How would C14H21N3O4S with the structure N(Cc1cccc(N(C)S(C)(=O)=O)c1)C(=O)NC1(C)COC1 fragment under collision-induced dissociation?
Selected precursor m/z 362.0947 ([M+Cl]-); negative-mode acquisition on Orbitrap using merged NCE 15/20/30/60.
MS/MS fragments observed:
# High
61.988; 362.094
# Mid
82.030; 96.045
